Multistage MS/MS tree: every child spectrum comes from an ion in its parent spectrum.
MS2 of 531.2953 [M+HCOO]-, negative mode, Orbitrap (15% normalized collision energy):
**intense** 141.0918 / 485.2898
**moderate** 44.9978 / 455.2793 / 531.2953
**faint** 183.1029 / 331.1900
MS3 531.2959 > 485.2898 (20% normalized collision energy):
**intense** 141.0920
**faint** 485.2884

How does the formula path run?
C30H43O8- -(CH2O2)-> C29H41O6-
Give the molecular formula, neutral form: C29H42O6
Structural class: Pregnane steroids
Resolved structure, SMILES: CC12CCC(=O)C=C1CCC1C2C(O)CC2(C)C1CCC2(O)C(=O)COC(=O)CCC1CCCC1
Compound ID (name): Hydrocortisone cypionate
